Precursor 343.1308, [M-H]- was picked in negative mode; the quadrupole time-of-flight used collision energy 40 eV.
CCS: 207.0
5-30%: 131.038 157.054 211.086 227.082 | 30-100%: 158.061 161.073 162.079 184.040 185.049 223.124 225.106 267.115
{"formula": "C18H20N2O5", "fragments": "267.115 C16H15N2O2-; 223.124 C15H15N2-; 185.049 C11H7NO2-; 184.040 C11H6NO2-; 158.061 C10H8NO-", "groups": "carboxylic acid, amide, methoxy, benzene ring, pyrrolidine", "smiles": "C1CCC(COC)(C(=O)O)N1C(=O)c1nc(C)oc1-c1ccccc1"}
